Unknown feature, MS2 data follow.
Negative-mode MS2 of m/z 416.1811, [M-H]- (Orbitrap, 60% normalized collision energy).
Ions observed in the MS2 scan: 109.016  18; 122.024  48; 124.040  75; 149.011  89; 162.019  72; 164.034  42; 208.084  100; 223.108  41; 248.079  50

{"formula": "C21H27N3O6", "smiles": "COc1ccc(NC(=O)Cn2cc(OC)c(=O)cc2CN2CCOCC2)cc1OC"}
